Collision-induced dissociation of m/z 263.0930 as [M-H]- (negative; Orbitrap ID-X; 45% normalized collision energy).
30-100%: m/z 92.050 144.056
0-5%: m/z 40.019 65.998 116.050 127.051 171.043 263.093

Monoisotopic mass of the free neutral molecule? 264.1011. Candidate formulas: C7H16N6O3S (-0.7 ppm), C10H12F4N4 (+1.8 ppm), C15H12N4O (-3.2 ppm); 10 CHNOPSFCl formulas within 5 ppm. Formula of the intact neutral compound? C15H12N4O. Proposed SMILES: O=C(Nc1ccccc1)c1cn[nH]c1-c1ccccn1.
